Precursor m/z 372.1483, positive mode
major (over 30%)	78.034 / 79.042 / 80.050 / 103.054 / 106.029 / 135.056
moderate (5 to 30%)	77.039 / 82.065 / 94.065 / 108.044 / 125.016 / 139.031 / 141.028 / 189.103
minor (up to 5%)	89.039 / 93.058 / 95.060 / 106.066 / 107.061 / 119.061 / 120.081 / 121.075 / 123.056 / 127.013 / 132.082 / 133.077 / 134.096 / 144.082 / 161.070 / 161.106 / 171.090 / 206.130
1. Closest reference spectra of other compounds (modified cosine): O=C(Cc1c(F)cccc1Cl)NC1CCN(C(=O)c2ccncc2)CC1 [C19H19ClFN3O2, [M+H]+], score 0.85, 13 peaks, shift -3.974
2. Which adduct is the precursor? [M+H]+
3. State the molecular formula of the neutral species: C20H22ClN3O2
4. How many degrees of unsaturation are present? 11
5. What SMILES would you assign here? O=C(CCc1cccc(Cl)c1)NC1CCN(C(=O)c2ccncc2)CC1
6. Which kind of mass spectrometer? Bruker timsTOF Pro 2
7. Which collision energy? 60 eV
8. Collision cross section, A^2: 186.4
